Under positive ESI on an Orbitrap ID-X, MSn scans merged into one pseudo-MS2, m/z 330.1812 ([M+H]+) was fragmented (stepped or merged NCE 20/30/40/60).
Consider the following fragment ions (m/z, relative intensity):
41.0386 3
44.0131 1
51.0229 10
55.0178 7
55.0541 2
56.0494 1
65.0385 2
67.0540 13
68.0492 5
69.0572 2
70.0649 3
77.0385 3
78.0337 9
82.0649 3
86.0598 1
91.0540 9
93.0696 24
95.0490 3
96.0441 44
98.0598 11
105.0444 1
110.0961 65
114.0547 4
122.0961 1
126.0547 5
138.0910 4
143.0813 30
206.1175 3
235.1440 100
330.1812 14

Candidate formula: C18H23N3O3. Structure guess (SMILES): O=C1CCC(C(=O)N2C3CCC2CC(Oc2ccccn2)C3)CN1.
